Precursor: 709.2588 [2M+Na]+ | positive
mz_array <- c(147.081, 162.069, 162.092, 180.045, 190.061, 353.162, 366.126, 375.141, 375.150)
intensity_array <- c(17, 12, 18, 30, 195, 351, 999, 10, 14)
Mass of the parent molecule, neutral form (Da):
343.1354
What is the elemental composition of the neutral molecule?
C18H21N3O2S
Fragment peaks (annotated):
180.045 C7H11NNaOS+
Functional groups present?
lactam, thioether, benzene ring, pyrimidine
Identify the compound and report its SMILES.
n1c(SC2CCN(C(C)C)C2=O)[nH]c(-c2ccccc2)c(C)c1=O
Name:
5-methyl-2-{[2-oxo-1-(propan-2-yl)pyrrolidin-3-yl]sulfanyl}-6-phenyl-1,4-dihydropyrimidin-4-one
Instrument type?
Bruker timsTOF Pro 2
CE:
20/40/60 eV combined
Collision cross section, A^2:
261.8
